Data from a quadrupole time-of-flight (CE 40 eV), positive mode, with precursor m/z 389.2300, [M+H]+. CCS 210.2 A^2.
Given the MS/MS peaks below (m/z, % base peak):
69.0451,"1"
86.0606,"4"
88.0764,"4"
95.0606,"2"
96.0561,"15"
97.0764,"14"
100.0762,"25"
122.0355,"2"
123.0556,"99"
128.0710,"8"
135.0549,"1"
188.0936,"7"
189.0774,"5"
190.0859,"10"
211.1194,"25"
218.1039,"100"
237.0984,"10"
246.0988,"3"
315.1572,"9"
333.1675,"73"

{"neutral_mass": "388.2223", "precursor_ion": "C19H29N6O3+", "fragments": "333.1675 C15H21N6O3+, 218.1039 C10H12N5O+, 211.1194 C9H15N4O2+, 123.0556 C6H7N2O+, 100.0762 C5H10NO+", "neutral_losses": "C4H8 (butene) to 333.1675", "formula": "C19H28N6O3", "rdbe": "9", "groups": "amide; morpholine; pyrazole", "smiles": "C(=O)(Nc1cnn(CC(=O)N2CCOCC2)c1)c1cnn(C(C)(C)C)c1CC", "name": "1-tert-butyl-5-ethyl-N-{1-[2-(morpholin-4-yl)-2-oxoethyl]-1H-pyrazol-4-yl}-1H-pyrazole-4-carboxamide"}
